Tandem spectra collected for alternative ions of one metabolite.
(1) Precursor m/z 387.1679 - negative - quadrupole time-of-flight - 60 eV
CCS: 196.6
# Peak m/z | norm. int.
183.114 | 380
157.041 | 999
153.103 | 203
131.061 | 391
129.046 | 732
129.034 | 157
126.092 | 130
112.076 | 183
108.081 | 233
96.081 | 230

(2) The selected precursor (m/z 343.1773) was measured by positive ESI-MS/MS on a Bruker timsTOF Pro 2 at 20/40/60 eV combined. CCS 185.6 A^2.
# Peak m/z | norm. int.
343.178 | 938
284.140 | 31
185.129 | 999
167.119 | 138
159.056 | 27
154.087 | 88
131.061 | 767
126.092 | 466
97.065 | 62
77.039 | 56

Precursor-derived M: 342.1697 from 387.1679 as [M+HCOO]-; 342.1700 from 343.1773 as [M+H]+.
Molecular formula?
C18H22N4O3
What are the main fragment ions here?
from the [M+HCOO]- precursor, 183.114 C9H15N2O2-, 157.041 C9H5N2O-, 131.061 C8H7N2-, 129.046 C8H5N2-, 108.081 C7H10N-
Structure, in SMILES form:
CNC(=O)C12CCOCC1CN(C(=O)Cc1ccc3cn[nH]c3c1)C2
